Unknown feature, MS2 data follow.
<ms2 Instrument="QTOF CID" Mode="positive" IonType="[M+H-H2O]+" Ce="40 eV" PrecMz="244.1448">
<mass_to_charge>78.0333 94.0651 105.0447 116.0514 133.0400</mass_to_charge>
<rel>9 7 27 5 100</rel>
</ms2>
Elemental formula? C14H19N3O2. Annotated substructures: amide; alcohol; nitrile; pyrrolidine. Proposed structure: C1(C(C)(C)O)CCCN1C(=O)c1cc(C#N)cn1C. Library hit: 5-[2-(2-hydroxypropan-2-yl)pyrrolidine-1-carbonyl]-1-methyl-1H-pyrrole-3-carbonitrile.
